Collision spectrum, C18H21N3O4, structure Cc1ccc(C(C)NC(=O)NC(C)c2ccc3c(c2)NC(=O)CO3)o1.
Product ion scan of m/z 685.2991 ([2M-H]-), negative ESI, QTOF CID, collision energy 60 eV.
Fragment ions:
tall (>30%) at m/z 174.056 [C10H8NO2-] 191.083 [C10H11N2O2-] 342.146 [C18H20N3O4-].
medium (5-30%) at m/z 124.076 [C7H10NO-] 146.062 [C9H8NO-] 163.087 [C9H11N2O-] 234.087 [C11H12N3O3-].
short (<5%) at m/z 144.045 [C9H6NO-] 217.062 [C11H9N2O3-].
CCS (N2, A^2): 260.9
